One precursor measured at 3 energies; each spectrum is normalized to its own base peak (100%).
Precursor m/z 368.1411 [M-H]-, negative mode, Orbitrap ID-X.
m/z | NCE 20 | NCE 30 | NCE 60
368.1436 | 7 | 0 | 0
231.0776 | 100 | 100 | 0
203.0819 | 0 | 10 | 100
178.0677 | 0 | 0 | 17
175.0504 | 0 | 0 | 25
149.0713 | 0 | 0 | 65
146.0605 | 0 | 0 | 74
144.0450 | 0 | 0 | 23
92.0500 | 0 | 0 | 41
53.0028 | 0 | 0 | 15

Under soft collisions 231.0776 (C12H11N2O3-) leads; under hard collisions 203.0819 (C11H11N2O2-) leads.
FORMULA: C20H20FN3O3
SMILES: CNC(=O)c1cccc(NC(=O)C2CC(=O)N(c3ccc(F)c(C)c3)C2)c1
